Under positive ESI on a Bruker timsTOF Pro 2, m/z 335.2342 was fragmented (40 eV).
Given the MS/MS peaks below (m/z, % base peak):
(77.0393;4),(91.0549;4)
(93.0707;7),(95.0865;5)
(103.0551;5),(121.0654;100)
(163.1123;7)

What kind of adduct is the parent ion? [M+H]+
Formula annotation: C19H30N2O3
MS2 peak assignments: 163.1123 C11H15O+; 121.0654 C8H9O+; 103.0551 C8H7+; 95.0865 C7H11+; 93.0707 C7H9+
Which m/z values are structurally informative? 91.0549 = benzyl/tropylium; 77.0393 = phenyl
Can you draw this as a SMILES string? CC(C)Oc1ccc(CCNC(=O)NC2CCC(CO)CC2)cc1
